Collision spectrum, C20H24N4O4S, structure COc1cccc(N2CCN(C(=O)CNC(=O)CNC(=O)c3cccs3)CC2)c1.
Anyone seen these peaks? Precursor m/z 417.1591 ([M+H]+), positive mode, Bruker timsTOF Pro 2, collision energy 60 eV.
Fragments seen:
#m/z,rel. int.,ion
110.991,999,C5H3OS+
112.986,53,
119.074,61,C8H9N+
134.060,24,C8H8NO+
135.069,66,
140.017,62,C6H6NOS+
148.076,57,C9H10NO+
150.092,591,C9H12NO+
151.033,22,C7H7N2S+
162.093,28,C10H12NO+
176.108,50,C11H14NO+
191.118,51,C11H15N2O+
193.134,413,C11H17N2O+
CCS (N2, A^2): 191.3
